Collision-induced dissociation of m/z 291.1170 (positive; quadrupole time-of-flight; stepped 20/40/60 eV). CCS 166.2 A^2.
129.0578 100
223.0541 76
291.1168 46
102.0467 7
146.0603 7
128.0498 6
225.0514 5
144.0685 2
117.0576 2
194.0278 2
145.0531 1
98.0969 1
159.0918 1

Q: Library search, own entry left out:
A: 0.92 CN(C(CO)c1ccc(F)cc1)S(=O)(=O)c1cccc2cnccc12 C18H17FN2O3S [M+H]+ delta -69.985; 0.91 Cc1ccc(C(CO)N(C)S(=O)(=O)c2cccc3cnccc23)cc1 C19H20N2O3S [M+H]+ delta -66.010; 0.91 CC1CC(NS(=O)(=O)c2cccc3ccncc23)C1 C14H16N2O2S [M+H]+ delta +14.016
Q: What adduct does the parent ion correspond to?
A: [M+H]+
Q: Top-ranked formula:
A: C15H18N2O2S
Q: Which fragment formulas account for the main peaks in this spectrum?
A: 223.0541 C10H11N2O2S+; 129.0578 C9H7N+; 128.0498 C9H6N+
Q: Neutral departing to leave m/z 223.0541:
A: C5H8
Q: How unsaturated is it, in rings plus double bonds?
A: 8
Q: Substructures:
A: sulfonamide, benzene ring, pyridine
Q: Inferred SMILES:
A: CC(C1CC1)N(C)S(=O)(=O)c1cccc2ccncc12
